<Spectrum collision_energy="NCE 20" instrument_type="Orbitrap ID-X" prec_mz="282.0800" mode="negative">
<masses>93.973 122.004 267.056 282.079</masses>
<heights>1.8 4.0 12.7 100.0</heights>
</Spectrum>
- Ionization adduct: [M]-
- Best-fit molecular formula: C13H16NO4S+
- Which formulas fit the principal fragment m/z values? 267.056 C12H13NO4S-, 122.004 C3H6O3S-
- SMILES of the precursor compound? COc1ccc2c(ccc[n+]2CCCS(=O)(=O)O)c1
